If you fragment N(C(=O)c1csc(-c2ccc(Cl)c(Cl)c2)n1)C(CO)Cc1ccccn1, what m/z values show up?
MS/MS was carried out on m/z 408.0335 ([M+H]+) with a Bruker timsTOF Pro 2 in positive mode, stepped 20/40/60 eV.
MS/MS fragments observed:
strong (>30%): 118.0656 [C8H8N+] 136.0763 [C8H10NO+]
medium (5-30%): 408.0343 [C18H16Cl2N3O2S+] 117.0579 [C8H7N+] 390.0237 [C18H14Cl2N3OS+] 93.0574 [C6H7N+] 106.0655 [C7H8N+] 91.0545 [C7H7+] 255.9390 [C10H4Cl2NOS+]
weak (<5%): 92.0498 [C6H6N+] 135.0924 [C8H11N2+] 227.9444 [C9H4Cl2NS+]
Ion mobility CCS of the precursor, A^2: 198.5
